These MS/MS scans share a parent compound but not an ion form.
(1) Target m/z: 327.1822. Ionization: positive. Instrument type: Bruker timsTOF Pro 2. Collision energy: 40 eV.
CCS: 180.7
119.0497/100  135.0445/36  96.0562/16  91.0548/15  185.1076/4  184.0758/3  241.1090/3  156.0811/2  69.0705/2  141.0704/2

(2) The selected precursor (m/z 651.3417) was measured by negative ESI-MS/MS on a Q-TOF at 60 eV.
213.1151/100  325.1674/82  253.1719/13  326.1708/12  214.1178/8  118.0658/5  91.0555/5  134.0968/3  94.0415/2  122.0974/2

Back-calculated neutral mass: 326.1749 from 327.1822 as [M+H]+; 326.1745 from 651.3417 as [2M-H]-.
Question: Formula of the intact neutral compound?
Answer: C18H22N4O2
Question: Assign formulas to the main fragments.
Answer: from the [M+H]+ precursor, 135.0445 C8H7O2+, 119.0497 C8H7O+, 96.0562 C4H6N3+, 91.0548 C7H7+
Question: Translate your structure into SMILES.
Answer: CC1CC(n2nnc3c2CN(Cc2cccc(C(=O)O)c2)CC3)C1
